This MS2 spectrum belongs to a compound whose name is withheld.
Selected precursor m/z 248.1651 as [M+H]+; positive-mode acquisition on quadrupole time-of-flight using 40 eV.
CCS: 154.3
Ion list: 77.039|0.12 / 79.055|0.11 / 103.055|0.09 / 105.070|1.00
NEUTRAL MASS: 247.1572
PRECURSOR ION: C15H22NO2+
FRAGMENTS: 105.070 C8H9+; 103.055 C8H7+; 79.055 C6H7+; 77.039 C6H5+
DIAGNOSTIC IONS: 77.039 = phenyl
FORMULA: C15H21NO2
RDBE: 6
GROUPS: carboxylic acid, tertiary amine, benzene ring, piperidine
SMILES: OC(=O)C1CCCC(C)N1Cc1ccccc1C
